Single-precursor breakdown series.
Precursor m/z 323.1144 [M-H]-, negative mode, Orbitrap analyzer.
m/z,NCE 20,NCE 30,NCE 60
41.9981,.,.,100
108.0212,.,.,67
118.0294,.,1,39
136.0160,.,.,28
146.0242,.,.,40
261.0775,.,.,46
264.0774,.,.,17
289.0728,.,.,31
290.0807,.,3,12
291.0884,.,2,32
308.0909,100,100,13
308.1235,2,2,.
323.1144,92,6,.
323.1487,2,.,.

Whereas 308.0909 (C16H12N4O3-) is the most intense fragment under gentle conditions, 41.9981 (CNO-) prevails under harsh ones.
FRAGMENTS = 308.0909 C16H12N4O3-; 291.0884 C16H11N4O2-; 290.0807 C16H10N4O2-; 289.0728 C16H9N4O2-; 261.0775 C15H9N4O-; 146.0242 C8H4NO2-; 118.0294 C7H4NO-; 41.9981 CNO-
FORMULA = C17H16N4O3
SMILES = c1cc(-n2ccnc2)ncc1CNC(=O)c1cc(OC)ccc1O
